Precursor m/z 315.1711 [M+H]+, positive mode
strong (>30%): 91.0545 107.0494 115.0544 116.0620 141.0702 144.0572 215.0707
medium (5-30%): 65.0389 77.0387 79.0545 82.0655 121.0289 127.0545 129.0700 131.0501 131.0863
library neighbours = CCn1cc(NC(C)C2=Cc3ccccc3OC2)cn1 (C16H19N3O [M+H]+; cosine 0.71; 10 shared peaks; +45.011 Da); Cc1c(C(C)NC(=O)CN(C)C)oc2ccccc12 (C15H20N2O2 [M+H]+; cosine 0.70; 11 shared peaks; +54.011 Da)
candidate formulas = C18H22N2O3 (+2.5 ppm), C18H22F4 (-6.2 ppm), C13H20F2N6O (-9.0 ppm); 35 CHNOPSFCl formulas within 10 ppm
formula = C18H22N2O3
precursor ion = C18H23N2O3+
fragments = 215.0707 C13H11O3+; 144.0572 C10H8O+; 141.0702 C11H9+; 121.0289 C7H5O2+; 107.0494 C7H7O+; 91.0545 C7H7+; 79.0545 C6H7+; 77.0387 C6H5+
diagnostic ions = 77.0387 = phenyl
smiles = Cc1oc(C(=O)N2CCCC(N)C2)cc1COc1ccccc1
instrument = Bruker timsTOF Pro 2
collision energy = 60 eV
ccs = 182.9
